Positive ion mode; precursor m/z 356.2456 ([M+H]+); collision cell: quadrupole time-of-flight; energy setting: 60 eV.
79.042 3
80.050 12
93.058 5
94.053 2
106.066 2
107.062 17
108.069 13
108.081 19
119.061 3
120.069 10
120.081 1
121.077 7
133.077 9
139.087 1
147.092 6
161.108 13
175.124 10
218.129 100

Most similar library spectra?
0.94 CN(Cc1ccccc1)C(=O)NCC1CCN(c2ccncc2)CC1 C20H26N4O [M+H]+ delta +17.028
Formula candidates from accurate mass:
C20H29N5O (+3.1 ppm), C14H31F2N5O3 (-3.3 ppm), C17H33N5OS (-6.4 ppm); 18 CHNOPSFCl formulas within 10 ppm
Neutral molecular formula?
C20H29N5O
Annotated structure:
CCn1ccc(CN(C)C(=O)NCC2CCN(c3ccncc3)CC2)c1
